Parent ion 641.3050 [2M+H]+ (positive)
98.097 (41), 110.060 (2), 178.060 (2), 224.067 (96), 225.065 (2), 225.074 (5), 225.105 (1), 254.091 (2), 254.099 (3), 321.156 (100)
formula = C15H20N4O4
fragments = 321.156 C15H21N4O4+; 224.067 C9H10N3O4+; 98.097 C6H12N+
smiles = O=C(O)Cn1ccc(NC(=O)C2CC(=O)N(C3CCCC3)C2)n1
instrument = Bruker timsTOF Pro 2
collision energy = 40 eV
ccs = 243.1
